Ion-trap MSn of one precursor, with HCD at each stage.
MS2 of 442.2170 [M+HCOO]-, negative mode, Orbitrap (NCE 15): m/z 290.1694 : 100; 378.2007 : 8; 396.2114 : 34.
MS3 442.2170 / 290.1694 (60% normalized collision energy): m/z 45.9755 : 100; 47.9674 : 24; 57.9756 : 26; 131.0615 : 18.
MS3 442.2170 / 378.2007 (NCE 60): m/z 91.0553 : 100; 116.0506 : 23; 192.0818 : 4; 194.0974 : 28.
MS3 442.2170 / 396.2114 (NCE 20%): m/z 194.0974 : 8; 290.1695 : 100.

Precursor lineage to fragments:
C24H32N3O3S-, minus C8H8O3 gives C16H24N3S-
C24H32N3O3S-, minus CH4O3 gives C23H28N3S-
C24H32N3O3S-, minus CH2O2 gives C23H30N3OS-
What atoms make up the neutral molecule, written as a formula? C23H31N3OS
Output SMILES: CN(C)C1CCCCC1NC(=S)NC(c1ccccc1)C(O)c1ccccc1
